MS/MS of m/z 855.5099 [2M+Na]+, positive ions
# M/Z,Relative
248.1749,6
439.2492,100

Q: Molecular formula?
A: C23H33FN4O2
Q: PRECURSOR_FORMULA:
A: C46H66F2N8NaO4+
Q: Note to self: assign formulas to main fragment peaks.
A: 248.1749 C14H22N3O+
Q: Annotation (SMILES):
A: CN1CCN(C(=O)CC2CCN(C(=O)NC3CC(c4cccc(F)c4)C3)CC2)CC1
Q: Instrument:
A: Bruker timsTOF Pro 2
Q: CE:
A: 20/40/60 eV combined
Q: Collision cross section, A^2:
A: 284.8
